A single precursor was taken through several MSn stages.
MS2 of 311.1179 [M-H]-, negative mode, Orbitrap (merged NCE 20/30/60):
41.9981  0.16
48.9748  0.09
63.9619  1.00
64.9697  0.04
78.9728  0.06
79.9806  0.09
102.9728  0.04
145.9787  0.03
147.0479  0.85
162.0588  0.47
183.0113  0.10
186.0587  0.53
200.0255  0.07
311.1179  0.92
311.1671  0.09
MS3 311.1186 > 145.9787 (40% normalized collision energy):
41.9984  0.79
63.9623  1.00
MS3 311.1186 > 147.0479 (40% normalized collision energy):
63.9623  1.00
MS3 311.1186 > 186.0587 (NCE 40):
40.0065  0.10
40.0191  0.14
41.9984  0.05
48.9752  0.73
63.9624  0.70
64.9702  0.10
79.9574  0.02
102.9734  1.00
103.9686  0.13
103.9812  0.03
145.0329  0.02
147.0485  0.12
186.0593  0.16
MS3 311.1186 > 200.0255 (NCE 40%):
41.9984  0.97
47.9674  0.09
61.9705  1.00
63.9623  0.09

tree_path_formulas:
C13H19N4O3S- -(C7H8N4O)-> C6H11O2S-
Q: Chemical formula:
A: C13H20N4O3S
Q: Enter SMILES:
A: O=C(NS(=O)(=O)C1CCCCC1)c1cn(CC2CC2)nn1
